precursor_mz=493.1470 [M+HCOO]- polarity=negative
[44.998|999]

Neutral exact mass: 448.1493. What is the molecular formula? C20H22F2N6O2S. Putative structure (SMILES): Cc1ccc(S(=O)(=O)N2CCN(Cc3nnnn3-c3ccc(F)c(F)c3)CC2)c(C)c1. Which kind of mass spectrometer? Orbitrap ID-X. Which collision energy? NCE 60%.
